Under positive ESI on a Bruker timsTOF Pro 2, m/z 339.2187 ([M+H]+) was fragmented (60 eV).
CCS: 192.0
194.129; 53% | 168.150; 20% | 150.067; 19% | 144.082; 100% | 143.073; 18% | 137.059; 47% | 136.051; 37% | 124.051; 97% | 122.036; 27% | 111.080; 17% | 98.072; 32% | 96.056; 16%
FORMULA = C20H26N4O
PRECURSOR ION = C20H27N4O+
FRAGMENTS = 194.129 C10H16N3O+; 144.082 C10H10N+; 137.059 C6H7N3O+; 136.051 C6H6N3O+; 124.051 C5H6N3O+
GROUPS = amide; benzene ring; indole; pyrazole
SMILES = Cc1ccc2c(CC(=O)Nc3cc(CCC(C)C)nn3C)c[nH]c2c1
